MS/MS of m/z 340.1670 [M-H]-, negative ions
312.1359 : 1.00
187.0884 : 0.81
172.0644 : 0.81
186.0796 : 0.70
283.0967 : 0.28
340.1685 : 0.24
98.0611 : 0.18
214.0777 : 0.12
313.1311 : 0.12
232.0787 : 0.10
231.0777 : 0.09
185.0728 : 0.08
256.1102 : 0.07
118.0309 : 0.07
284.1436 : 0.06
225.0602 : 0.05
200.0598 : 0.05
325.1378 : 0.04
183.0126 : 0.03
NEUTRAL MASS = 341.1739
FORMULA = C19H23N3O3
FRAGMENTS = 312.1359 C17H18N3O3-; 283.0967 C15H13N3O3-; 256.1102 C14H14N3O2-; 187.0884 C11H11N2O-; 186.0796 C11H10N2O-; 185.0728 C11H9N2O-; 172.0644 C10H8N2O-; 98.0611 C5H8NO-
SMILES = c1(OC)cccc(-c2nc(C(=O)N3CCOCC34CCC4)c(C)[nH]2)c1
INSTRUMENT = Bruker timsTOF Pro 2
COLLISION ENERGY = 40 eV
CCS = 198.7
